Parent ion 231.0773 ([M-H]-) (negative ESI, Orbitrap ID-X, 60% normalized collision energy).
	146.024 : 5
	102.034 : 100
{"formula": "C12H12N2O3", "precursor_ion": "C12H11N2O3-", "smiles": "CC(C)n1nc(C(=O)O)c2ccccc2c1=O"}
